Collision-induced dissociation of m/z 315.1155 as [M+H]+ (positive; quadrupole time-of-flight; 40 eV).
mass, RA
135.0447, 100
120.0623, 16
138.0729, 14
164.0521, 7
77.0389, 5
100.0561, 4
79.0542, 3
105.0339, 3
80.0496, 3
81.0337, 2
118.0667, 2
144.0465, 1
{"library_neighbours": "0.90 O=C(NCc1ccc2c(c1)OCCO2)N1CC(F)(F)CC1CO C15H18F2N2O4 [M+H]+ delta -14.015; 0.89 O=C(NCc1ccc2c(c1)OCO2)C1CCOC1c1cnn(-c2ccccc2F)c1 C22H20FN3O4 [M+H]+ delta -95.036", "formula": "C14H16F2N2O4", "fragments": "164.0521 C6H8F2NO2+, 138.0729 C5H10F2NO+, 120.0623 C5H8F2N+, 100.0561 C5H7FN+, 77.0389 C6H5+", "rdbe": "7", "smiles": "O=C(NCc1ccc2c(c1)OCO2)N1CC(F)(F)CC1CO"}
